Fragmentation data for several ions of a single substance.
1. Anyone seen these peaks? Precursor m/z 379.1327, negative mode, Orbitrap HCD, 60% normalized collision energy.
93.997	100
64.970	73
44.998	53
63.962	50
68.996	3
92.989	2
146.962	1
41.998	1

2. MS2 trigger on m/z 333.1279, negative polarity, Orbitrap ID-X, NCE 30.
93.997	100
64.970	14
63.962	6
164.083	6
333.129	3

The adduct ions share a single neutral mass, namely 334.1345 from 379.1327 as [M+HCOO]-; 334.1352 from 333.1279 as [M-H]-.
Formula	C17H22N2O3S
Fragments	from the [M-H]- precursor, 93.997 CH4NO2S-, 64.970 HO2S-, 63.962 O2S-
Smiles	CNS(=O)(=O)C1CCN(C(=O)c2ccc3c(c2)CCC=C3)CC1
